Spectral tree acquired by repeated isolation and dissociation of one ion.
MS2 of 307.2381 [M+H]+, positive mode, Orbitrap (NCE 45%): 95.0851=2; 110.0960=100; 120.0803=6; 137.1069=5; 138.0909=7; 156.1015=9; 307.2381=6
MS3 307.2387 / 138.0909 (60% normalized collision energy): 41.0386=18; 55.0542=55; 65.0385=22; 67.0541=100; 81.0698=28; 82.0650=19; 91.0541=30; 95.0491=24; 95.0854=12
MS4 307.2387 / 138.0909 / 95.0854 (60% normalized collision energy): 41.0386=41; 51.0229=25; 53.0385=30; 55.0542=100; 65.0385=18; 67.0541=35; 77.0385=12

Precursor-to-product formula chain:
C18H31N2O2+, minus C10H19NO gives C8H12NO+, minus CHNO gives C7H11+
{"formula": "C18H30N2O2", "smiles": "O=C(NC1CCC2(CCOCC2)CC1)C12CCCC1NCC2"}
